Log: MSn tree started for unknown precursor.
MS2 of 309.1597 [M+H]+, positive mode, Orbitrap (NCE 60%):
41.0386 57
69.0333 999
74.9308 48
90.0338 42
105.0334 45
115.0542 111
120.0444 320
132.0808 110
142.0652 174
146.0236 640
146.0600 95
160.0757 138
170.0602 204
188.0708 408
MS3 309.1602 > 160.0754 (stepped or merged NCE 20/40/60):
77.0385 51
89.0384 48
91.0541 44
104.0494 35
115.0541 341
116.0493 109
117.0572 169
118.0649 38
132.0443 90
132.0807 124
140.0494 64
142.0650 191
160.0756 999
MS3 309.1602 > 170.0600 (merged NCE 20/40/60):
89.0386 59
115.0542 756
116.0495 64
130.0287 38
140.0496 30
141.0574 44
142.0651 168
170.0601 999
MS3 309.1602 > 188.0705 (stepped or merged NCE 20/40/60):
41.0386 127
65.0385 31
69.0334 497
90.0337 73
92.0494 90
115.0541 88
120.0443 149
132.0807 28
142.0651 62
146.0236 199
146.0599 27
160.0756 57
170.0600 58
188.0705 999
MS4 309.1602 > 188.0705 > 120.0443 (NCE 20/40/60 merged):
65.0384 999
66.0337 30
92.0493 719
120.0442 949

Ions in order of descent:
C19H21N2O2+ -(C9H11NO)-> C10H10NO+
C19H21N2O2+ -(C8H13NO)-> C11H8NO+
C19H21N2O2+ -(C8H11N)-> C11H10NO2+ -(C4H4O)-> C7H6NO+
- Which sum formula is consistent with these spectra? C19H20N2O2
- Assigned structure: Cc1ccc(NC(=O)c2ccccc2NC(=O)C2CC2)cc1C
